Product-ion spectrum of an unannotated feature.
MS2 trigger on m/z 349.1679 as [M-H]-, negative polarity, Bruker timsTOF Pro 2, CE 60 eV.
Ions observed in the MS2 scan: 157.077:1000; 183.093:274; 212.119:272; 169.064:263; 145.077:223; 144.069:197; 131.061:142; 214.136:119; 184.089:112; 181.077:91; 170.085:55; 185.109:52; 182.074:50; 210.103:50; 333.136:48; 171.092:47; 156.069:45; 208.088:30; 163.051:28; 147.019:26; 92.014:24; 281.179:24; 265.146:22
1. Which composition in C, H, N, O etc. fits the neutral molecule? C20H22N4O2
2. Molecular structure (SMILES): Cc1ccc2[nH]c(C3CCCN(C(=O)c4cccn(C)c4=O)C3)nc2c1
3. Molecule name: 1-methyl-3-[3-(5-methyl-1H-1,3-benzodiazol-2-yl)piperidine-1-carbonyl]-1,2-dihydropyridin-2-one
